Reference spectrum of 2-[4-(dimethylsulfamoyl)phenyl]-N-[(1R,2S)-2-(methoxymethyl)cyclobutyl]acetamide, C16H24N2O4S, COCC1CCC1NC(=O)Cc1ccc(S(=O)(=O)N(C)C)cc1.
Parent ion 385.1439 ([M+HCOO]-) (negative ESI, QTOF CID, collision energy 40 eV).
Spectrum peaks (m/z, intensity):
mass/charge | abundance | annotation
339.136 | 0.09 | C16H23N2O4S-
318.110 | 0.04 | 
247.123 | 0.07 | 
224.037 | 0.06 | C10H10NO3S-
205.068 | 0.04 | 
198.059 | 0.67 | C9H12NO2S-
154.009 | 1.00 | C7H6O2S-
90.048 | 0.04 | C7H6-
CCS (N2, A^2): 189.1
